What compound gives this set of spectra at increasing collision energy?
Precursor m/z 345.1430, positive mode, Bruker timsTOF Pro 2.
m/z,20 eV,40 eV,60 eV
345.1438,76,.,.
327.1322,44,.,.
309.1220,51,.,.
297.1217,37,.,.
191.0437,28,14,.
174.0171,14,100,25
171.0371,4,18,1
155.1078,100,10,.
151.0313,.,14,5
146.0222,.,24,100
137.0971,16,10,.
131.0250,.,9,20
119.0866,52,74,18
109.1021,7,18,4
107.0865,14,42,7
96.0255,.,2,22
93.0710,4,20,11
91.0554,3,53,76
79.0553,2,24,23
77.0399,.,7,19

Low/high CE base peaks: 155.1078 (C9H15O2+) / 146.0222 (C6H3F3N+).
Which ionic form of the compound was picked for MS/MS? [M+H]+. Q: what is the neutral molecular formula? C16H19F3N2O3. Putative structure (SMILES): O=C(NCC12CCCC(CO)(CO1)C2)c1cccnc1C(F)(F)F.
